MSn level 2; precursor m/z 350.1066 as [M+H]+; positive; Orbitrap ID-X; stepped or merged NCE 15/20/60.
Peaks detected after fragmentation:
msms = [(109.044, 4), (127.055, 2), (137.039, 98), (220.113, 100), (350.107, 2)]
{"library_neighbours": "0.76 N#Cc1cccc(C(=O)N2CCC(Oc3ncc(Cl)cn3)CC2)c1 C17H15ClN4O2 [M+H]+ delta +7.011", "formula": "C17H17ClFN3O2", "fragments": "220.113 C13H15FNO+; 137.039 C8H6FO+; 109.044 C7H6F+", "smiles": "Cc1ccc(C(=O)N2CCCC(Oc3ncc(Cl)cn3)C2)cc1F"}
